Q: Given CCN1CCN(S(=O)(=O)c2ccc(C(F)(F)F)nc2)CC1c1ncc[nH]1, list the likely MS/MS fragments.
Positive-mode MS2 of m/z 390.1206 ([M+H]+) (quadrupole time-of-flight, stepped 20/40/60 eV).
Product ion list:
111.092 <100%>(C6H11N2+) 69.045 <70%>(C3H5N2+) 322.083 <55%>(C12H15F3N3O2S+) 390.121 <49%>(C15H19F3N5O2S+) 83.060 <17%>(C4H7N2+)
96.068 <13%> 97.076 <8%>(C5H9N2+) 324.080 <4%> 95.060 <3%>(C5H7N2+) 82.053 <2%>(C4H6N2+)
Ion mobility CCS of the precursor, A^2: 185.3
